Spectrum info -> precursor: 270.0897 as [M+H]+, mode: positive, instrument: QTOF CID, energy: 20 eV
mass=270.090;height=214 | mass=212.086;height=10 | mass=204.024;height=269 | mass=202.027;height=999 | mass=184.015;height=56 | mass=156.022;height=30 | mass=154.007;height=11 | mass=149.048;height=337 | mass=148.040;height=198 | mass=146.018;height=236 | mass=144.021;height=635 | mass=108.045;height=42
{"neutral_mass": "269.0819", "formula": "C13H16ClNO3", "fragments": "202.027 C8H9ClNO3+; 149.048 C8H7NO2+; 144.021 C6H7ClNO+", "smiles": "O=C(CO)Nc1ccc(OC2CCCC2)c(Cl)c1"}
